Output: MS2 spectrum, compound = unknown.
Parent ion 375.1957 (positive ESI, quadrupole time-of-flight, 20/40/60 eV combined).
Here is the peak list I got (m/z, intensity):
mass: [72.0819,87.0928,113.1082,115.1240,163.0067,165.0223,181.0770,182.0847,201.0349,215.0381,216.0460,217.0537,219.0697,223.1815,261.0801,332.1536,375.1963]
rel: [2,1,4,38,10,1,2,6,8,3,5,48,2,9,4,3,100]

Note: [M+H]+ assumed; M = 375.1957 - 1.0073 = 374.1884 Da.
Formula: C20H27ClN4O, +2.9 ppm, RDBE 9 (one of 70 candidates at 10 ppm).
Major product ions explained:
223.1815 C13H23N2O+, loss of C7H5ClN2
217.0537 C12H10ClN2+, loss of C8H18N2O
182.0847 C12H10N2+, loss of C8H18ClN2O
163.0067 C8H4ClN2+, loss of C12H24N2O
115.1240 C6H15N2+, loss of C14H13ClN2O
Fragment-to-structure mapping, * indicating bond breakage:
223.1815 *CCC(CC*)CC(=O)N1CCN(CC)CC1
217.0537 *C1CCN(c2c(Cl)cccc2C#N)CC1
182.0847 *c1cccc(C#N)c1N1CCC(*)CC1
115.1240 *N1CCN(CC)CC1
We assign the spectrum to 3-chloro-2-{4-[2-(4-ethylpiperazin-1-yl)-2-oxoethyl]piperidin-1-yl}benzonitrile, formula C20H27ClN4O, SMILES CCN1CCN(C(=O)CC2CCN(c3c(Cl)cccc3C#N)CC2)CC1.
